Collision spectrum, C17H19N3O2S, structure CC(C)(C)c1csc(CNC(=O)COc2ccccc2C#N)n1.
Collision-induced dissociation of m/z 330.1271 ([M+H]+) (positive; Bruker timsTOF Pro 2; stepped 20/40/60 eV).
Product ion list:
77.0390,8 (C6H5+)
79.0549,7 (C6H7+)
93.0704,10 (C7H9+)
99.0267,27
113.0424,30
139.0453,8 (C7H9NS+)
154.0692,92 (C8H12NS+)
330.1278,100 (C17H20N3O2S+)
CCS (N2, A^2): 175.6
